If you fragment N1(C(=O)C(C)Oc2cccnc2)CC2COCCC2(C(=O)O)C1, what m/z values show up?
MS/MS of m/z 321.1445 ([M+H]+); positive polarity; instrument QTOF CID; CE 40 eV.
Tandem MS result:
198.113; 558 <C10H16NO3+> | 180.102; 84 <C10H14NO2+> | 172.097; 187 <C8H14NO3+> | 170.081; 78 <C8H12NO3+> | 154.087; 83 <C8H12NO2+> | 152.107; 95 <C9H14NO+> |
150.055; 45 <C8H8NO2+> | 141.055; 66 <C7H9O3+> | 136.096; 138 | 135.092; 203 <C8H11N2+> | 126.091; 383 <C7H12NO+> | 126.055; 94 <C6H8NO2+> |
124.075; 42 <C7H10NO+> | 122.060; 54 <C7H8NO+> | 110.096; 48 <C7H12N+> | 97.065; 47 <C6H9O+> | 96.045; 999 <C5H6NO+> | 95.049; 42 <C6H7O+> |
82.065; 79 <C5H8N+>
